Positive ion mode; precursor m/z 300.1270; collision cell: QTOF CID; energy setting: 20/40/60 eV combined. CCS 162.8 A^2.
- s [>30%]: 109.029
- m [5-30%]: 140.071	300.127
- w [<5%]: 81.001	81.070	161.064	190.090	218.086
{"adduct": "[M+H]+", "formula": "C14H21NO4S", "fragments": "218.086 C9H16NO3S+, 140.071 C7H10NO2+, 109.029 C6H5O2+, 81.070 C6H9+", "smiles": "O=S(C)(=O)C1CCCCC1N(C)C(=O)c1ccc(C)o1"}
